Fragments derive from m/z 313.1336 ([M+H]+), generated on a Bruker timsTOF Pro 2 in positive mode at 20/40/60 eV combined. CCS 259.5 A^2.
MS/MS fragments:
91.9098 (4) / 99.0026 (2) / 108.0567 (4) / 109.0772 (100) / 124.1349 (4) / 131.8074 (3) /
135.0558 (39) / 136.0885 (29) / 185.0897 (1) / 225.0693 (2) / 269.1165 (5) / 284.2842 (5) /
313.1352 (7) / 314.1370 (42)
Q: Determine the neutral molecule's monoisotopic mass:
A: 312.1256
Q: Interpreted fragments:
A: 136.0885 C7H10N3+, 135.0558 C7H7N2O+, 109.0772 C6H9N2+, 108.0567 C5H6N3+
Q: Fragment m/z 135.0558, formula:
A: C7H7N2O+
Q: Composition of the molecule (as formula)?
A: C13H20N4O3S
Q: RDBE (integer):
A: 6
Q: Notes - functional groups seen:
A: sulfonamide, urea, pyridine, pyrrolidine
Q: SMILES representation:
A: Cc1cnccc1NC(=O)NCC1CCN(S(C)(=O)=O)C1
Q: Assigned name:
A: 3-[(1-methanesulfonylpyrrolidin-3-yl)methyl]-1-(3-methylpyridin-4-yl)urea
